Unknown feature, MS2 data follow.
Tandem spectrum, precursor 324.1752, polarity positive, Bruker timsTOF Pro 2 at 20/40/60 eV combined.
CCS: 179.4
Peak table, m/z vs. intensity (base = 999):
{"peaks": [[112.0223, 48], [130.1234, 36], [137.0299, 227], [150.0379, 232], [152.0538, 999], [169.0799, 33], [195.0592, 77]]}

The [M+H]+ assignment implies a neutral mass of 324.1752 - 1.0073 = 323.1679 Da.
Entry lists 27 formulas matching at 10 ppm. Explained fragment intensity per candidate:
C16H25N3O2S +3.6 ppm, 100%
C11H23F2N7S -7.6 ppm, 79%
C9H22FN9OS +8.4 ppm, 81%
C21H25NS -8.8 ppm, 91%
Since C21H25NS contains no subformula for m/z 195.0592, and C16H25N3O2S yields C9H11N2OS+, the latter is preferred.
Assigned: C16H25N3O2S; ppm error +3.6; rings + double bonds 6.
Candidate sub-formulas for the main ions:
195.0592 C9H11N2OS+, loss of C7H15NO
169.0799 C8H13N2S+, loss of C8H13NO2
152.0538 C8H10NS+, loss of C8H16N2O2
150.0379 C8H8NS+, loss of C8H18N2O2
137.0299 C7H7NS+, loss of C9H19N2O2
130.1234 C7H16NO+, loss of C9H10N2OS
112.0223 C5H6NS+, loss of C11H20N2O2
Substructure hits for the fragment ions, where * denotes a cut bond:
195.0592 *C(=O)NC(c1ncc(C)s1)C1CC1
169.0799 *NC(c1ncc(C)s1)C1CC1
152.0538 *C(c1ncc(C)s1)C1CC1
150.0379 *C(c1ncc(C)s1)C1CC1
Our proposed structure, COCC1(CNC(=O)NC(c2ncc(C)s2)C2CC2)CCC1, matches the formula C16H25N3O2S.
